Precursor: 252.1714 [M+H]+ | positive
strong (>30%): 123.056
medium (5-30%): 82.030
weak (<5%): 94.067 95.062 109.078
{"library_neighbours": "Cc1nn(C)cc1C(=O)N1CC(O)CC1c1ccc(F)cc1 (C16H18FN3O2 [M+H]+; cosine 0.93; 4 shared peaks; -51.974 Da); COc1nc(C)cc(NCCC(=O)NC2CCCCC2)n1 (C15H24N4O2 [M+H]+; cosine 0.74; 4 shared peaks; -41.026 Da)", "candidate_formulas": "C10H22FN3O3 (-1.6 ppm), C13H21N3O2 (+3.0 ppm), C12H26ClNO2 (-4.3 ppm); 5 CHNOPSFCl formulas within 10 ppm", "formula": "C13H21N3O2", "smiles": "Cc1c(C(=O)N2CC(C)OC(C)(C)C2)cnn1C", "name": "4-(1,5-dimethyl-1H-pyrazole-4-carbonyl)-2,2,6-trimethylmorpholine", "instrument": "Bruker timsTOF Pro 2", "collision_energy": "60 eV", "ccs": "158.7"}
